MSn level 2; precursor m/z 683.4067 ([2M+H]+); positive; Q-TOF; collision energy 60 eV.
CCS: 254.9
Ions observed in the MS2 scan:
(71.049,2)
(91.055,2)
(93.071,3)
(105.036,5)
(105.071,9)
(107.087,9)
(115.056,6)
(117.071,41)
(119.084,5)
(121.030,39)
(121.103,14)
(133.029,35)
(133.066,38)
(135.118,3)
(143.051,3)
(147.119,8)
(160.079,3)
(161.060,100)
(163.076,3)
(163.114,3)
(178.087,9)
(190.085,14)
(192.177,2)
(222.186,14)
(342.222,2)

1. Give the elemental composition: C21H27NO3
2. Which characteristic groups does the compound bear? amide; benzene ring
3. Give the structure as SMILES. O=C(c1ccccc1OC1CC1)N1CC2(CCC2)C1C1CCOCC1
